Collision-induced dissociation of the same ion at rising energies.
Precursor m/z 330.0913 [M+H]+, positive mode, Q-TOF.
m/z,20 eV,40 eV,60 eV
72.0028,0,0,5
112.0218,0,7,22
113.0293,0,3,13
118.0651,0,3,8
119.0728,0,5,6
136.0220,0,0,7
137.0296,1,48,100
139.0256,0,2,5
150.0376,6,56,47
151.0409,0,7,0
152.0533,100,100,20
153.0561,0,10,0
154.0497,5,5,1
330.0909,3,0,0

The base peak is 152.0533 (C8H10NS+) when the collision energy is low and 137.0296 (C7H7NS+) when it is high.
Exercise: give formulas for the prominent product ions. 152.0533 C8H10NS+; 150.0376 C8H8NS+; 137.0296 C7H7NS+; 113.0293 C5H7NS+; 112.0218 C5H6NS+
MolecularFormula: C16H15N3O3S
What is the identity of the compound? N-[cyclopropyl(4-methyl-1,3-thiazol-2-yl)methyl]-5-(furan-2-yl)-1,2-oxazole-3-carboxamide
Can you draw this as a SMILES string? Cc1csc(C(NC(=O)c2cc(-c3ccco3)on2)C2CC2)n1
